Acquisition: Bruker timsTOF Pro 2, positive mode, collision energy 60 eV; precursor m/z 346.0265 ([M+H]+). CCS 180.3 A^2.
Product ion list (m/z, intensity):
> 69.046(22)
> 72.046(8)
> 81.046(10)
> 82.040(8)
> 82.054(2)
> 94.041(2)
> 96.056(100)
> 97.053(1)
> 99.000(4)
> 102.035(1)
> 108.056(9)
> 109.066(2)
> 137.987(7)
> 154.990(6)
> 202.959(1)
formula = C12H12ClN3O5S
smiles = O=C(O)c1ccc(S(=O)(=O)Nc2cnn(CCO)c2)cc1Cl
